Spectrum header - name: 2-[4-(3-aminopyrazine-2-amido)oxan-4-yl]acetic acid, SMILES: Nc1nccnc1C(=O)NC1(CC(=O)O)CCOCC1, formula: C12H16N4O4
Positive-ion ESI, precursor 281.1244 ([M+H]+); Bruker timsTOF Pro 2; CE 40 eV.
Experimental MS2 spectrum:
strong (above 30% of base peak) at m/z 94.0402, 122.0356.
medium (5-30%) at m/z 83.0496, 139.0616.
weak (below 5%) at m/z 67.0290, 82.0655, 121.0509, 125.0606, 134.0368, 151.0633.
